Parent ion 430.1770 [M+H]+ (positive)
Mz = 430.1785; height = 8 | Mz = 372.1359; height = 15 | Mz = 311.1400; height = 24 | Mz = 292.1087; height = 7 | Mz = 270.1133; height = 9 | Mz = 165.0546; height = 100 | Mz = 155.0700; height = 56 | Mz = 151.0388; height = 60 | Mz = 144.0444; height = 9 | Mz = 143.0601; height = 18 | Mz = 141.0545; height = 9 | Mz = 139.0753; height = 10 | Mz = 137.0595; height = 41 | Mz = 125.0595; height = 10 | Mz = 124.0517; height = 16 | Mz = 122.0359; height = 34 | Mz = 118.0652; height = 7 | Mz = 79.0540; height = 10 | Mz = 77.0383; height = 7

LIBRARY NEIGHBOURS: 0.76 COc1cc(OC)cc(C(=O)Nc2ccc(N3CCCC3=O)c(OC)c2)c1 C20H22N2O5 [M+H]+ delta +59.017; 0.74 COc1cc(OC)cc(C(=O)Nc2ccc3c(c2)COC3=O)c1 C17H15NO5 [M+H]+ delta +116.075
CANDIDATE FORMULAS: C28H22F3N (-1.7 ppm), C25H23N3O4 (+2.0 ppm), C17H33ClFN3O2S2 (+2.4 ppm); 80 CHNOPSFCl formulas within 5 ppm
FORMULA: C25H23N3O4
SMILES: COc1cc(OC)cc(C(=O)Nc2ccc(-n3c(C)nc4ccccc4c3=O)cc2C)c1
INSTRUMENT: Orbitrap ID-X
COLLISION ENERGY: 60% (normalized)
